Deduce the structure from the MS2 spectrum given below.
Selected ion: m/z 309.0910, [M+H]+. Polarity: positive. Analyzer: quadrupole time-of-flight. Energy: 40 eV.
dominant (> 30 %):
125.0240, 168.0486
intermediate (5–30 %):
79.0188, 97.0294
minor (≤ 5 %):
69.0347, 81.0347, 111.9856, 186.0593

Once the [M+H]+ adduct is accounted for, M = 309.0910 - 1.0073 = 308.0837 Da.
Of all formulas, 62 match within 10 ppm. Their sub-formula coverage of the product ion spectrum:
C14H16N2O4S +2.1 ppm, 100%
C9H11F3N6O3 -2.4 ppm, 100%
C11H14F2N2O6 +5.6 ppm, 100%
Tie-break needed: C14H16N2O4S = C9H11F3N6O3 on fragment coverage. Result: C14H16N2O4S (+2.1 ppm, RDBE 8).
So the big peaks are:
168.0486 C8H10NOS+, loss of C6H7NO3
125.0240 C6H5O3+, loss of C8H12N2OS
97.0294 C5H5O2+, loss of C9H12N2O2S
79.0188 C5H3O+, loss of C9H14N2O3S
Parts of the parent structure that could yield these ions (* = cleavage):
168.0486 *C(=O)c1csc(C(C)(C)C)n1
125.0240 *Cc1ccc(C(=O)O)o1
97.0294 *C(=O)c1ccc(*)o1
79.0188 *Cc1ccc(*)o1
The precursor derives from 5-{[(2-tert-butyl-1,3-thiazol-4-yl)formamido]methyl}furan-2-carboxylic acid (C14H16N2O4S), SMILES CC(C)(C)c1nc(C(=O)NCc2ccc(C(=O)O)o2)cs1.
